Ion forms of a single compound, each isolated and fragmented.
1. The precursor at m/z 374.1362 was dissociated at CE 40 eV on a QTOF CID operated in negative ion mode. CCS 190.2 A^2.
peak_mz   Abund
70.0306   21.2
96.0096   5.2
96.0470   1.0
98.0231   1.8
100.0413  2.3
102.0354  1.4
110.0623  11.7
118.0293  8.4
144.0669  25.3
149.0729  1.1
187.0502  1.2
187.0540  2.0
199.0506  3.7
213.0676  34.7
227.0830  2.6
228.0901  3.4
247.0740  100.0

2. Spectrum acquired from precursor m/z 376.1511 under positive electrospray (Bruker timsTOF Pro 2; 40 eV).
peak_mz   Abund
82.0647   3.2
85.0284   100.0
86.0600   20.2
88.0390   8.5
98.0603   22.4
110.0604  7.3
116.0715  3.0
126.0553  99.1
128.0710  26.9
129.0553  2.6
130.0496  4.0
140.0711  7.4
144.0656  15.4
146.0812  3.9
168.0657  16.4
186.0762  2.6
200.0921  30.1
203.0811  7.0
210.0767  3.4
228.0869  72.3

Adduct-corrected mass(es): 375.1435 from 374.1362 as [M-H]-, 375.1438 from 376.1511 as [M+H]+.
Identify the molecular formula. C18H21N3O6
Fragmentation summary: from the [M+H]+ precursor, 200.0921 C9H14NO4+, 128.0710 C6H10NO2+, 126.0553 C6H8NO2+, 98.0603 C5H8NO+, 85.0284 C4H5O2+
Tentative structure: COc1ccc(-c2noc(CCC(=O)N3CCOC(CC(=O)O)C3)n2)cc1
